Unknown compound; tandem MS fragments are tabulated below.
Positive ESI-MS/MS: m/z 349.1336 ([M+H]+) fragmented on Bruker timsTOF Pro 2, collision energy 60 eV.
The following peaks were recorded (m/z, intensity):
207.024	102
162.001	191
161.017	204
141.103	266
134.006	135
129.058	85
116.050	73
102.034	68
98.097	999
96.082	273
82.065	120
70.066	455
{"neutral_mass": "348.1256", "precursor_ion": "C16H21N4O3S+", "fragments": "98.097 C6H12N+, 96.082 C6H10N+, 70.066 C4H8N+", "formula": "C16H20N4O3S", "rdbe": "9", "groups": "amide, tertiary amine, sulfonamide, benzene ring, pyridine, piperidine", "smiles": "CN1CCC(NC(=O)c2nccc3c(S(N)(=O)=O)cccc23)CC1"}
